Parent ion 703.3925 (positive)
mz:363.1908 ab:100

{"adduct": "[2M+Na]+", "formula": "C18H24N6O", "instrument": "Bruker timsTOF Pro 2", "collision_energy": "40 eV", "ccs": "264.9"}
